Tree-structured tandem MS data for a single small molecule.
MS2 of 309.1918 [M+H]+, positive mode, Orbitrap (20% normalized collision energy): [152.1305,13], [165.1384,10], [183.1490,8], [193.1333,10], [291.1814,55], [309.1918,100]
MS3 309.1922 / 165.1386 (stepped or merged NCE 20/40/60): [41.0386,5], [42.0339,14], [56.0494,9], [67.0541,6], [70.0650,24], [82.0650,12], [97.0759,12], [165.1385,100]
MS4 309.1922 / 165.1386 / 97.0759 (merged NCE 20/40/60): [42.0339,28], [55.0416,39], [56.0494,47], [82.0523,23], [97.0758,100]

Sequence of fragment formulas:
C15H25N4O3+, minus C5H8N2O3 gives C10H17N2+, minus C5H8 gives C5H9N2+
formula: C15H24N4O3
smiles: Cc1cc(NC(=O)CN2CCN(CC(O)C3CC3)CC2)no1
